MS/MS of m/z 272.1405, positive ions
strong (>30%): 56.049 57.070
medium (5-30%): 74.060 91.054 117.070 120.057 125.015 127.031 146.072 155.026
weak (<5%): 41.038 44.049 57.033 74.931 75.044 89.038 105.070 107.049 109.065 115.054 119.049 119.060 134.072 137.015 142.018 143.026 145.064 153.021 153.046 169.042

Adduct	[M+H]+
Candidate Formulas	C9H23Cl2N5 (+0.6 ppm), C8H17N9S (+1.7 ppm), C13H22NO3P (-1.9 ppm), C14H22ClNO2 (-2.5 ppm), C15H17N3O2 (+4.2 ppm); 9 CHNOPSFCl formulas within 5 ppm
Formula	C14H22ClNO2
Diagnostic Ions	125.015 = chlorobenzyl, 57.070 = butyl cation
Class	Benzenoids > Phenol ethers
Smiles	Cc1ccc(Cl)c(OCC(O)CNC(C)(C)C)c1
Name	Bupranolol
Instrument	Orbitrap ID-X
Collision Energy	NCE 60
